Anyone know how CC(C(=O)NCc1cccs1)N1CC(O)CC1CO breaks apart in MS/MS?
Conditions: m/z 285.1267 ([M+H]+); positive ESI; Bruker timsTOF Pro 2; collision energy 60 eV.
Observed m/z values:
97.0114: 100 C5H5S+; 144.1026: 71 C7H14NO2+; 82.0660: 20 C5H8N+; 126.0922: 12 C7H12NO+; 98.0968: 9 C6H12N+; 108.0810: 8 C7H10N+; 83.0501: 5 C5H7O+; 86.0598: 4 C4H8NO+; 80.0501: 4 C5H6N+; 84.0827: 3 C5H10N+
96.0811: 2 C6H10N+
Collision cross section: 165.1
